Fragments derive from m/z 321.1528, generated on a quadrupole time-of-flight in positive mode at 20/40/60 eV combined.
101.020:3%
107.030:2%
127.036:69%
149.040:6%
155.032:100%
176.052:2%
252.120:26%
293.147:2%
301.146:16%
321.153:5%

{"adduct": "[M+H]+", "candidate_formulas": "C11H16N10O2 (-0.8 ppm), C16H18F2N4O (+2.0 ppm), C15H23ClF2N2O (-3.7 ppm), C13H24F4O2S (+6.9 ppm), C15H28O3S2 (-7.7 ppm); 36 CHNOPSFCl formulas within 10 ppm", "formula": "C16H18F2N4O", "fragments": "252.120 C14H16F2NO+, 155.032 C8H5F2O+, 127.036 C7H5F2+", "smiles": "O=C(c1cccc(C(F)F)c1)N1CCCC(Cn2ccnn2)C1"}
